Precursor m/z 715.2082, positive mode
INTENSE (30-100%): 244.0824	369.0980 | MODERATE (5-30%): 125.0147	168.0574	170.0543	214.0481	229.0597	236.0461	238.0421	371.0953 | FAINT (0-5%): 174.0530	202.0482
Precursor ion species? [2M+Na]+. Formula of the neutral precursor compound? C18H19ClN2O3. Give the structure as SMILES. CN(CC(=O)NC(=O)c1ccc(OC)cc1)Cc1ccccc1Cl. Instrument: Bruker timsTOF Pro 2. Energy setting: 60 eV. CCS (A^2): 277.0.
